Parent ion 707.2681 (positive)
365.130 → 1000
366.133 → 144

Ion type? [2M+Na]+. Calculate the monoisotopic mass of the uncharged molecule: 342.1391. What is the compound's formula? C16H20F2N2O4. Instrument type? Bruker timsTOF Pro 2. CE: 40 eV. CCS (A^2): 252.6.
